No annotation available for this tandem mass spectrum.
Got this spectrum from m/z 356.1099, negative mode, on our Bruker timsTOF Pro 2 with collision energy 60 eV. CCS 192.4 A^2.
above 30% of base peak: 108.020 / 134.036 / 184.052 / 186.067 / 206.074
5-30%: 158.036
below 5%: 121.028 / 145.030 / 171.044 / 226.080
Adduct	[M-H]-
Neutral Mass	357.1168
Precursor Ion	C15H17ClF2N5O-
Fragments	206.074 C10H9FN3O-; 186.067 C10H8N3O-; 134.036 C6H4N3O-; 108.020 C4H2N3O-
Formula	C15H18ClF2N5O
Rdbe	8
Groups	amide; pyrazole; aryl chloride
Smiles	Cc1c(Cl)c(C(=O)Nc2cc(C3CCC(F)(F)CC3)n[nH]2)nn1C
